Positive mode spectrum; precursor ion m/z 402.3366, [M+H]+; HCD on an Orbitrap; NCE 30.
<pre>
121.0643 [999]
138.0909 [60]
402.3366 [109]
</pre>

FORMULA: C26H43NO2
FRAGMENTS: 138.0909 C8H12NO+; 121.0643 C8H9O+
CLASS: Benzenoids > Phenol ethers
GROUPS: amide; methoxy; benzene ring; long alkyl chain
SMILES: CCCCCCCCC=CCCCCCCCC(=O)NCc1cccc(OC)c1
NAME: (9Z)-N-[(3-Methoxyphenyl)methyl]-9-octadecenamide
REPORTED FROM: Lepidium meyenii
